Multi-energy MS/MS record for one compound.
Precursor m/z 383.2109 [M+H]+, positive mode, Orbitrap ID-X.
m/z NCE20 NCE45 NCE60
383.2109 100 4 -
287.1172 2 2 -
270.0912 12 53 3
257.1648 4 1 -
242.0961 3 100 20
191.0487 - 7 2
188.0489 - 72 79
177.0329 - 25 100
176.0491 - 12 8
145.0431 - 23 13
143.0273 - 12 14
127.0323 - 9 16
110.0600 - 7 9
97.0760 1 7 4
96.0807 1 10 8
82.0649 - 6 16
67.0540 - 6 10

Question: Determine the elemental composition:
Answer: C18H30N4O3S
Question: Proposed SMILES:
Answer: CCn1cnc(S(=O)(=O)N2CCC(C(=O)NC3CCCCCC3)CC2)c1
Question: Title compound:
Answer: N-cycloheptyl-1-[(1-ethyl-1H-imidazol-4-yl)sulfonyl]piperidine-4-carboxamide
